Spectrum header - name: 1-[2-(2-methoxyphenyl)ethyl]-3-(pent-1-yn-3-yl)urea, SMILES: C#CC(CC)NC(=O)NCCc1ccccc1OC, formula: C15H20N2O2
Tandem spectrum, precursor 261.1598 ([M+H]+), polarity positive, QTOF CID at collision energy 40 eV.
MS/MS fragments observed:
high: 105.0705 [C8H9+] 135.0816 [C9H11O+]
mid: 77.0392 [C6H5+] 79.0549 [C6H7+] 103.0552 [C8H7+] 120.0579 [C8H8O+]
low: 91.0548 [C7H7+]
